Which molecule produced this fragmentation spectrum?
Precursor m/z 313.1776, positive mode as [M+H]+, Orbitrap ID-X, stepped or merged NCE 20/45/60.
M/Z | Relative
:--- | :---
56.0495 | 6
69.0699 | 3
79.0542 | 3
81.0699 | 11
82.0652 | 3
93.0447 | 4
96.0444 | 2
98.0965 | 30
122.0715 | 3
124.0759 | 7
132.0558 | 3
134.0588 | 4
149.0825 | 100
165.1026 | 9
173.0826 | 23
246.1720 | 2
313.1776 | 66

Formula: C16H20N6O
Name: Tofacitinib
Smiles: CC1CCN(C(=O)CC#N)CC1N(C)c1ncnc2[nH]ccc12
